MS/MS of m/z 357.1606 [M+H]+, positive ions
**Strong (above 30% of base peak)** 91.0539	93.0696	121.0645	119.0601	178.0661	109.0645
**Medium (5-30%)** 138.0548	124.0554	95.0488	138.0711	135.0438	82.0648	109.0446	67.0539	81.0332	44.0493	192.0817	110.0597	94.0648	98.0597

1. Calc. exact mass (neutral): 356.1536
2. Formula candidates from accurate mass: C20H21FN2O3 (-0.8 ppm), C14H29ClN2O4S (-0.9 ppm), C14H22FN6O2P (+2.1 ppm), C22H25ClO2 (-2.8 ppm), C15H30ClFN2S2 (+2.9 ppm); 35 CHNOPSFCl formulas within 5 ppm
3. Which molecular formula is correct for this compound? C20H21FN2O3
4. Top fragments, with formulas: 121.0645 C8H9O+, 93.0696 C7H9+, 91.0539 C7H7+
5. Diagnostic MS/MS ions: 109.0446 = fluorobenzyl
6. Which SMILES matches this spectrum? Cc1ccc(OCC(=O)NCC2CC(=O)N(c3ccc(F)cc3)C2)cc1
7. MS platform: Orbitrap ID-X
8. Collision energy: NCE 60
